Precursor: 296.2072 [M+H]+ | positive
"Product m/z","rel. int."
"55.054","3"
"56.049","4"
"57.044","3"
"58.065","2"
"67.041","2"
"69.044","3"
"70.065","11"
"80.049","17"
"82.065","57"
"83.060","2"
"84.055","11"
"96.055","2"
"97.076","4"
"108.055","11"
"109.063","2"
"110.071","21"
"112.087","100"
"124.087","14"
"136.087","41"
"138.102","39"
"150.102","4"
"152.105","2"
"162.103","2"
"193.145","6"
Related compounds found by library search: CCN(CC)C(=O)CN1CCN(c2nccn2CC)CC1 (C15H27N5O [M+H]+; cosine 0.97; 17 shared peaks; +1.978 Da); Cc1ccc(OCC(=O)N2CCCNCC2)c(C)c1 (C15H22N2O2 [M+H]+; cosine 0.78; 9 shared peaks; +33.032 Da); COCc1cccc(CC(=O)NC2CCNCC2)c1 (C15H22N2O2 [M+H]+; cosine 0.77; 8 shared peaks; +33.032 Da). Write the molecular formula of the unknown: C14H25N5O2. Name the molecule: 2-(4-(1-ethyl-1H-imidazol-2-yl)piperazin-1-yl)-N-(2-methoxyethyl)acetamide. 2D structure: C1CN(CC(=O)NCCOC)CCN1c1nccn1CC. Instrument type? Orbitrap ID-X. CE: NCE 60.
